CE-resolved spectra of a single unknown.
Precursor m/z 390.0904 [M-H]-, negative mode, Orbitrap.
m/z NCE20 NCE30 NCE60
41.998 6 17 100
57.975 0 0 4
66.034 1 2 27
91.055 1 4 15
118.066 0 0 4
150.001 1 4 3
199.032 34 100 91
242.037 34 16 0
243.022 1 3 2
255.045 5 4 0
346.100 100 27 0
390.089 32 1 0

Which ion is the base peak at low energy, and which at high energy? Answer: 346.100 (C20H16N3OS-) and 41.998 (CNO-), respectively.
formula	C21H17N3O3S
smiles	O=C(NC(Cc1ccccc1)C(=O)O)c1ccc2nc(-n3cccc3)sc2c1
